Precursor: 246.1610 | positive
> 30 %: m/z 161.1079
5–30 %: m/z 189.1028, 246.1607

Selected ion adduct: [M+H]+
Molecular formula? C14H19N3O
Peak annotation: 189.1028 C11H13N2O+; 161.1079 C10H13N2+
Proposed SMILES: Cc1cccc(N2CCCC2C(=O)NC2CC2)n1
Name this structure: N-cyclopropyl-1-(6-methylpyridin-2-yl)pyrrolidine-2-carboxamide
Which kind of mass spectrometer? Bruker timsTOF Pro 2
Collision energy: 20 eV
